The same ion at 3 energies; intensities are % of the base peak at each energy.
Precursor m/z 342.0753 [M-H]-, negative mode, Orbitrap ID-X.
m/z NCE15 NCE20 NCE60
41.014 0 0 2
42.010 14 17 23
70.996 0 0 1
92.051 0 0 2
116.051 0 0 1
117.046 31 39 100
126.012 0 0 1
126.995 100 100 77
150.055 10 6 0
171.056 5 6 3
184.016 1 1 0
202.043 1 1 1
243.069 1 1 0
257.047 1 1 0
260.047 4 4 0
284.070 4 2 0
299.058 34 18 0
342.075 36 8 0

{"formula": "C16H14ClN5O2", "smiles": "O=C(COc1ccc(Cl)cc1)NCc1nnnn1-c1ccccc1"}
